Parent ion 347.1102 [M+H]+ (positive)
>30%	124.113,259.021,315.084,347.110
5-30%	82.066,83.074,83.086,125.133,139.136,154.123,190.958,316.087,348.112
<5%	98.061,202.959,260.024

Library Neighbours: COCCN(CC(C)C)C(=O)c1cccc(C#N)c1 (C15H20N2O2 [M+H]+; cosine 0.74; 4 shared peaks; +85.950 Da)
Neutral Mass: 346.1021
Candidate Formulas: C11H23O10P (+0.1 ppm), C14H22N2O4S2 (+2.4 ppm), C11H24Cl2N4O2S (+9.3 ppm); 94 CHNOPSFCl formulas within 10 ppm
Formula: C14H22N2O4S2
Neutral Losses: CH4O (methanol) to 315.084
Smiles: COC(=O)c1ncsc1S(=O)(=O)N1CCCC(C(C)(C)C)C1
Instrument: Bruker timsTOF Pro 2
Collision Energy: stepped 20/40/60 eV
Ccs: 173.7
